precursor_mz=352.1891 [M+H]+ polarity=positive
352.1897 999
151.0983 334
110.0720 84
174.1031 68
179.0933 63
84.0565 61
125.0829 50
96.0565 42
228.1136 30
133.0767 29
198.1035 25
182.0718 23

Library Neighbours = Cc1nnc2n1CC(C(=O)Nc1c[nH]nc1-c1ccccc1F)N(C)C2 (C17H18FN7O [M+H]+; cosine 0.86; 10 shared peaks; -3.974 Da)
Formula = C18H21N7O
Smiles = Cc1nnc2n1CC(C(=O)Nc1cn(C)nc1-c1ccccc1)N(C)C2
Instrument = Bruker timsTOF Pro 2
Collision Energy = stepped 20/40/60 eV
Ccs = 180.9
